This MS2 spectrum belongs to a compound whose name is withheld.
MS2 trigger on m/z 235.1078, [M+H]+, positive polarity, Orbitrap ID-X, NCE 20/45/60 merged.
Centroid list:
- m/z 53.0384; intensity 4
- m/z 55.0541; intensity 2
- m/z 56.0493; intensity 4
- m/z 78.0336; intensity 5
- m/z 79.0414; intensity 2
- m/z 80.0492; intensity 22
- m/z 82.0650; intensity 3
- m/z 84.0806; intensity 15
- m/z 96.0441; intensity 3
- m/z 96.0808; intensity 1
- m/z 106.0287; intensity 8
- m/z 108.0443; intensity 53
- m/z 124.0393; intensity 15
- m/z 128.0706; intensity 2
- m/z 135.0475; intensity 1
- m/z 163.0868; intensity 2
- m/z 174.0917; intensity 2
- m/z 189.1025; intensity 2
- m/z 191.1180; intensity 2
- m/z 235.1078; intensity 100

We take [M+H]+, so the intact neutral weighs 235.1078 - 1.0073 = 234.1005 Da.
5 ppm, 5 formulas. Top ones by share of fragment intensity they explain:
C12H14N2O3 +0.3 ppm, 99%
C10H16F2N2S +1.3 ppm, 39%
C6H15N6O2P +4.8 ppm, 90%
C12H14N2O3 explains m/z 191.1180 as C11H15N2O+, a fragment for which C6H15N6O2P has no subformula.
Taking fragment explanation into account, C12H14N2O3 ranks highest (+0.3 ppm; RDBE 7).
MS2 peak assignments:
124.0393 C6H6NO2+, loss of C6H9NO
108.0443 C6H6NO+, loss of C6H9NO2
106.0287 C6H4NO+, loss of C6H11NO2
84.0806 C5H10N+, loss of C7H5NO3; tetrahydropyridinium (piperidine type)
80.0492 C5H6N+, loss of C7H9NO3
Conclusion: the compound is O=C(O)C1CCCCN1C(=O)c1cccnc1, formula C12H14N2O3.
